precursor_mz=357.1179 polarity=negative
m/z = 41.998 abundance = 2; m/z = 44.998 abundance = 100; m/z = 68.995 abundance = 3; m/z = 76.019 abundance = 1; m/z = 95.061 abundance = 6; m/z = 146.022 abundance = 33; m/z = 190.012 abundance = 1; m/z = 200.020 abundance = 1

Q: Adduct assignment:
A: [M+HCOO]-
Q: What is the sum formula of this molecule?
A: C14H15F3N4O
Q: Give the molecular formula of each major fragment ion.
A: 146.022 C6H3F3N-; 95.061 C5H7N2-
Q: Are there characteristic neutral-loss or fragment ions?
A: 41.998 = cyanate
Q: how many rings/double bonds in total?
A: 8
Q: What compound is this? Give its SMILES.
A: Cc1c(C(=O)NC(C)c2ccc(C(F)(F)F)nc2)cnn1C
Q: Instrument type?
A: Orbitrap ID-X
Q: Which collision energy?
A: NCE 60
